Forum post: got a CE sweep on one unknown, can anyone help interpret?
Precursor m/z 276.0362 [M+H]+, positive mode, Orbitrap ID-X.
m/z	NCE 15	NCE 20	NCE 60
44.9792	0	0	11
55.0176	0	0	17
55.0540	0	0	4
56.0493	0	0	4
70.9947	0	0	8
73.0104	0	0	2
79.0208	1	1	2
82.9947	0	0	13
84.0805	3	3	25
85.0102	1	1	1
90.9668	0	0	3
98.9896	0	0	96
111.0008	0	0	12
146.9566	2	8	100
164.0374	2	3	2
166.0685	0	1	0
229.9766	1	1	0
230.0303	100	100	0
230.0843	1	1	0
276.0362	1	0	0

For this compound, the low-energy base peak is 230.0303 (C9H12NO2S2+) and the high-energy base peak is 146.9566 (C4H3O2S2+).
1. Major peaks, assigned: 230.0303 C9H12NO2S2+; 146.9566 C4H3O2S2+; 84.0805 C5H10N+; 82.9947 C4H3S+; 55.0176 C3H3O+
2. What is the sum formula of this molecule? C10H13NO4S2
3. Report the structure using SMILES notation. OC(=O)C1CCCCN1S(=O)(=O)c1cccs1
4. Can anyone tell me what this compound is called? 1-(thiophene-2-sulfonyl)piperidine-2-carboxylic acid
